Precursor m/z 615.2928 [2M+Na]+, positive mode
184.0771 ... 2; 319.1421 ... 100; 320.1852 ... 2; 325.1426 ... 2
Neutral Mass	296.1525
Formula	C18H20N2O2
Smiles	Cc1cc(C)n(CC(O)COc2ccc3ccccc3c2)n1
Name	1-(3,5-dimethyl-1H-pyrazol-1-yl)-3-(naphthalen-2-yloxy)propan-2-ol
Instrument	Bruker timsTOF Pro 2
Collision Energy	20/40/60 eV combined
Ccs	243.3
